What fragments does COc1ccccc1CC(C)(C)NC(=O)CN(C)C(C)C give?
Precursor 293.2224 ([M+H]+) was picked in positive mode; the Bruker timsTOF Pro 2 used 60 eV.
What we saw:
strong (>30%): 91.055 [C7H7+]
medium (5-30%): 86.097 [C5H12N+] 105.071 [C8H9+] 121.066 [C8H9O+]
weak (<5%): 77.040 [C6H5+] 93.071 [C7H9+] 135.081
